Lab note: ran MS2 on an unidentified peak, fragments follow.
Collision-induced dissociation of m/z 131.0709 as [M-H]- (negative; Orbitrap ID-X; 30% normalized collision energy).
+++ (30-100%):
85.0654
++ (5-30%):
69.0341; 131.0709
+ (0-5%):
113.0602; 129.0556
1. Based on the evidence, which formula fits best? C6H12O3
2. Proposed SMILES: C(=O)(O)C(O)CC(C)C
3. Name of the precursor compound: (R)-2-Hydroxy-4-methylpentanoic acid
4. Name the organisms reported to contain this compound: Homo sapiens, Annona muricata
